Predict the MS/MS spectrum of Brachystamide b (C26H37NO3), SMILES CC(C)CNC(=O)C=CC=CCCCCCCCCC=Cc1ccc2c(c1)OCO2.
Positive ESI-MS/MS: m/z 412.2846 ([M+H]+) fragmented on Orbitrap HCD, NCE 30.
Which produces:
57.070   9 = C4H9+; 86.096   41 = C5H12N+; 123.044   10 = C7H7O2+
135.044   100 = C8H7O2+; 149.060   8 = C9H9O2+; 151.075   34
161.060   20 = C10H9O2+; 175.076   9 = C11H11O2+; 177.091   30 = C11H13O2+
191.107   8 = C12H15O2+; 275.201   13; 290.248   8 = C19H32NO+
311.201   10 = C21H27O2+; 339.196   28 = C22H27O3+; 412.285   15 = C26H38NO3+
